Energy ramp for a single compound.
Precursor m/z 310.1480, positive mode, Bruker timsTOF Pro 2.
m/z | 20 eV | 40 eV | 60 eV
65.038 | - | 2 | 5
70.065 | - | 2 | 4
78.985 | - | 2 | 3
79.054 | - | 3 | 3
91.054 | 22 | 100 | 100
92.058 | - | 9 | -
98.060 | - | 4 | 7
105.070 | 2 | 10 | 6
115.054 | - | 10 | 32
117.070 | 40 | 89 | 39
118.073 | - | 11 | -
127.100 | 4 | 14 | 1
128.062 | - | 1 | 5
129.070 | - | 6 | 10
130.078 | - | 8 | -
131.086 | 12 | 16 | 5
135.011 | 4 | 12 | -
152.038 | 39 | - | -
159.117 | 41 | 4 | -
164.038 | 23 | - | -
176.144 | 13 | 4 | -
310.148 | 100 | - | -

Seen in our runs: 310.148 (C16H24NO3S+) tops the low-energy scan, 91.054 (C7H7+) tops the high-energy scan.
What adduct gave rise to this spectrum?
[M+H]+
Major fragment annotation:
176.144 C12H18N+, 164.038 C5H10NO3S+, 159.117 C12H15+, 152.038 C4H10NO3S+, 135.011 C4H7O3S+, 131.086 C10H11+, 127.100 C7H13NO+, 117.070 C9H9+
Provide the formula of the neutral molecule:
C16H23NO3S
Give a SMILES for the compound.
CC(C(=O)N1CCCC1CCc1ccccc1)S(C)(=O)=O
Library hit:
2-methanesulfonyl-1-[2-(2-phenylethyl)pyrrolidin-1-yl]propan-1-one
